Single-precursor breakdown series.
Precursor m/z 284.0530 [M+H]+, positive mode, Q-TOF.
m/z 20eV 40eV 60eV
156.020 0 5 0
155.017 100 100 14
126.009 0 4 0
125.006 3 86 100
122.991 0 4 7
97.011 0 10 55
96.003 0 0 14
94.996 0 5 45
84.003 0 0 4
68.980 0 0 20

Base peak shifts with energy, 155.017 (C7H7O2S+) first, then 125.006 (C6H5OS+) at the top of the ramp.
Give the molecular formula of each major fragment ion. 155.017 C7H7O2S+; 125.006 C6H5OS+; 97.011 C5H5S+; 96.003 C5H4S+; 94.996 C5H3S+. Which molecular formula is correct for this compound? C11H13N3O2S2. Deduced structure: O=C(OC)c1csc(CSc2nnc(CC)[nH]2)c1.
